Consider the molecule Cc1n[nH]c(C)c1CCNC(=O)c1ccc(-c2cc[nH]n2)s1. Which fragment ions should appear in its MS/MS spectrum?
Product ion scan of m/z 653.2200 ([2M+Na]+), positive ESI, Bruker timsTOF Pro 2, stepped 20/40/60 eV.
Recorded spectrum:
strong (>30%): 338.105 [C15H17N5NaOS+]
medium (5-30%): 295.089
